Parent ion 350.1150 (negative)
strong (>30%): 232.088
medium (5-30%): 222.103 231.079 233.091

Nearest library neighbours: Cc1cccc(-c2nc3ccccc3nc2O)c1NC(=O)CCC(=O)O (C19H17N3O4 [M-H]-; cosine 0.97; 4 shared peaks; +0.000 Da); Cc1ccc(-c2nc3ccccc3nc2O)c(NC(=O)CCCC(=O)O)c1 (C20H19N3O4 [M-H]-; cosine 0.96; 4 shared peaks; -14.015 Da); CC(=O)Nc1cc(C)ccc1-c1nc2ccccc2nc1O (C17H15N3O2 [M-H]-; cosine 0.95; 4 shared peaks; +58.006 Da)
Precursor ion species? [M-H]-
Uncharged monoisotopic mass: 351.1219
Determine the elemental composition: C19H17N3O4
Precursor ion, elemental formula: C19H16N3O4-
Unsaturation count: 13
What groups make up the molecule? carboxylic acid, amide, benzene ring
Enter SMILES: Cc1ccc(-c2nc3ccccc3nc2O)c(NC(=O)CCC(=O)O)c1
MS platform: Bruker timsTOF Pro 2
CE: 60 eV
CCS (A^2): 185.6
